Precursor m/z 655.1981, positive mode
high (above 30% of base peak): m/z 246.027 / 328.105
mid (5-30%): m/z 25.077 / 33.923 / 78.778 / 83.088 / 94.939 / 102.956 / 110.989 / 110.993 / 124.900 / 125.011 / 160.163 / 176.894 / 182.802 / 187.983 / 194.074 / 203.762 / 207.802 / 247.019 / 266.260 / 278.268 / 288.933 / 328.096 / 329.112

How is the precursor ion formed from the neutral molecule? [2M+H]+
Provide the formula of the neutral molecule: C15H21NO3S2
Precursor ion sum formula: C30H43N2O6S4+
Assign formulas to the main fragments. 328.105 C15H22NO3S2+, 246.027 C9H12NO3S2+, 187.983 C6H6NO2S2+, 110.989 C5H3OS+
What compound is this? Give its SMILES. O=C(c1ccsc1)N(C1CCCCC1)C1CCS(=O)(=O)C1
Chemical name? N-cyclohexyl-N-(1,1-dioxo-1lambda6-thiolan-3-yl)thiophene-3-carboxamide
Instrument: Bruker timsTOF Pro 2
Energy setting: 40 eV
CCS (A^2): 245.4
